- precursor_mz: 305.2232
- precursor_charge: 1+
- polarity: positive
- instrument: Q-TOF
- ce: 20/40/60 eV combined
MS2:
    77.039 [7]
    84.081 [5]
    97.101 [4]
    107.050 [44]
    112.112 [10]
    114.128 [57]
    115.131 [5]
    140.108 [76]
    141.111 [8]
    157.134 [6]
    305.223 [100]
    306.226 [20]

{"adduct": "[M+H]+", "neutral_mass": "304.2151", "formula": "C18H28N2O2", "precursor_ion": "C18H29N2O2+", "fragments": "140.108 C8H14NO+; 114.128 C7H16N+; 107.050 C7H7O+", "rdbe": "6", "smiles": "CC(CCc1ccc(O)cc1)NC(=O)N1CCCCCCC1"}
